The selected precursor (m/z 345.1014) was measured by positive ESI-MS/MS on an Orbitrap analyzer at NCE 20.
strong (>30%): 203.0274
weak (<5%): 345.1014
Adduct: [M+H]+
Candidate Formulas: C16H16N4O3S (-0.5 ppm), C10H17N8O2PS (+2.5 ppm), C15H20O7S (+3.3 ppm); 45 CHNOPSFCl formulas within 5 ppm
Formula: C16H16N4O3S
Precursor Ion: C16H17N4O3S+
Smiles: CCN(C(=O)c1cccc(Nc2nccs2)c1)C1CC(=O)NC1=O
